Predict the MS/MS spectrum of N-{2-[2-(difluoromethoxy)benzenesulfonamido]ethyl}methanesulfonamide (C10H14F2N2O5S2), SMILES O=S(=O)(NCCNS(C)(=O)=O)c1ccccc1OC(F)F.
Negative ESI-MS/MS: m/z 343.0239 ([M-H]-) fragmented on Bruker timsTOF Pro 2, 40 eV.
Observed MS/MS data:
mz,intensity
293.0272,8
215.0496,34
198.9852,2
198.0229,6
172.0073,100
156.9959,3
153.9965,18
93.9966,17
78.9730,3
